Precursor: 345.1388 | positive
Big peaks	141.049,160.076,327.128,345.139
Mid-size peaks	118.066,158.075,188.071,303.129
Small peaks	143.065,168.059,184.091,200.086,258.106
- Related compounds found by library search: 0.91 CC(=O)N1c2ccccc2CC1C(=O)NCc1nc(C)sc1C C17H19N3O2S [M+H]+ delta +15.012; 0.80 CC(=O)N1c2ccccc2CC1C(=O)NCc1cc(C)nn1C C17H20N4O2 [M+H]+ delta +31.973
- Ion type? [M+H]+
- Formula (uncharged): C17H20N4O2S
- What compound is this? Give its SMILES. CC(=O)N1c2ccccc2CC1C(=O)NCc1csc(N(C)C)n1
- Instrument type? Bruker timsTOF Pro 2
- Which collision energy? 20 eV
- CCS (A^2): 179.0
